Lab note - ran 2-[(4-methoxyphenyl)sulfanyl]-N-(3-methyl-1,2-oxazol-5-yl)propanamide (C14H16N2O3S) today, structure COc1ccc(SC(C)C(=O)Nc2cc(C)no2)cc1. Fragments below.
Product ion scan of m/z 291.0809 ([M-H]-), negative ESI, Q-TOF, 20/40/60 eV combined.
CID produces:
97.042=6 "C4H5N2O-"; 110.025=3 "C5H4NO2-"; 123.999=100 "C6H4OS-"; 139.022=35 "C7H7OS-"; 151.051=5 "C7H7N2O2-"; 210.060=4 "C10H12NO2S-"; 291.081=43 "C14H15N2O3S-".
